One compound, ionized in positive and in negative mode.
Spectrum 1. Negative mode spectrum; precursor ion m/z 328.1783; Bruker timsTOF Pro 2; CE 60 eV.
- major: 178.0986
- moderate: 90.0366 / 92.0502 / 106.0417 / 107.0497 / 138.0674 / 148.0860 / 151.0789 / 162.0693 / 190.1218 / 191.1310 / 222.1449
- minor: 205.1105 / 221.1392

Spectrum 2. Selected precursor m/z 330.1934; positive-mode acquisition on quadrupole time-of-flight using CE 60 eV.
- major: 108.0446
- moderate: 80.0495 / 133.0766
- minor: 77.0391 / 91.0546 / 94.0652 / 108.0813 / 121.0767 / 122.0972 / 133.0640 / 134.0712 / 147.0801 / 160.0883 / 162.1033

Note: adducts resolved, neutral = 329.1856 from 328.1783 as [M-H]-, 329.1861 from 330.1934 as [M+H]+.
{"formula": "C17H23N5O2", "fragments": "from the [M-H]- precursor, 191.1310 C10H15N4-, 190.1218 C12H16NO-, 178.0986 C9H12N3O-, 162.0693 C8H8N3O-, 92.0502 C6H6N-", "smiles": "COCc1n[nH]c(C2CN(C(=O)c3cc[nH]c3C)CC2C2CC2)n1"}
